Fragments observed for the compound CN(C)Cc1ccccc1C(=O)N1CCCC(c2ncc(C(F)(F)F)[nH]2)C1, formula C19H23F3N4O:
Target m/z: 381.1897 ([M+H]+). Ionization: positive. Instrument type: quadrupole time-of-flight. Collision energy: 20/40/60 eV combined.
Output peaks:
91.055	105
119.050	232	C8H7O+
162.092	999	C10H12NO+
336.133	31	C17H17F3N3O+
381.190	98	C19H24F3N4O+
CCS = 178.6
